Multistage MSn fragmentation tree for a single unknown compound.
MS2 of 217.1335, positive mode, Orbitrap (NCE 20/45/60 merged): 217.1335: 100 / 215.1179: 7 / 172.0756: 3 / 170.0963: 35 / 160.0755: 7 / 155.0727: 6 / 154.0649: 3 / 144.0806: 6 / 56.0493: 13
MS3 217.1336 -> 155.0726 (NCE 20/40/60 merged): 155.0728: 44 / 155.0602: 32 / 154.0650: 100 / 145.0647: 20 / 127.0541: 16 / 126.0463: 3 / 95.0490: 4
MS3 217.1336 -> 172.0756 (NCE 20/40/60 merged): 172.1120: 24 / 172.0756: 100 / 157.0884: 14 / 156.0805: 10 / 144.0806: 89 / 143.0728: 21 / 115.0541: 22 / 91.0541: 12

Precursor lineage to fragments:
C13H17N2O+ -(C2H8NO)-> C11H9N+
C13H17N2O+ -(C2H7N)-> C11H10NO+
adduct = [M+H]+
formula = C13H16N2O
smiles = Cc1ccc2c(c1)C1(CCNCC1)C(=O)N2
